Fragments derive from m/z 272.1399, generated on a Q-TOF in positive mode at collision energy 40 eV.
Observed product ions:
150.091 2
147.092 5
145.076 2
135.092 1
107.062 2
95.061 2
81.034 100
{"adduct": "[M+H]+", "candidate_formulas": "C7H19ClFN7O (+1.0 ppm), C10H20F3N3S (-1.4 ppm), C9H23Cl2N5 (-1.6 ppm), C15H17N3O2 (+2.0 ppm), C7H21N5O4S (+4.4 ppm); 18 CHNOPSFCl formulas within 10 ppm", "formula": "C15H17N3O2", "fragments": "147.092 C9H11N2+, 81.034 C5H5O+", "groups": "lactam; secondary amine; pyridine; furan", "smiles": "N(Cc1ccco1)C1CCCN(c2cccnc2)C1=O"}
